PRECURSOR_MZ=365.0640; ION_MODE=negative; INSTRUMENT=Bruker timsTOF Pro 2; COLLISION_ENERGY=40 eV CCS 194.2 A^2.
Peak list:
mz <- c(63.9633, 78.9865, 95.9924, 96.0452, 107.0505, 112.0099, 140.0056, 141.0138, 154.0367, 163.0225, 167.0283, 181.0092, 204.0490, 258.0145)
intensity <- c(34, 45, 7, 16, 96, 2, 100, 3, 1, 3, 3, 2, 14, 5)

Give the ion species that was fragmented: [M-H]-
What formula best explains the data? C16H18N2O4S2
Structure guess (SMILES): O=S1(=O)CCC(NC(=O)c2csc(COc3ccc(C)cc3)n2)C1
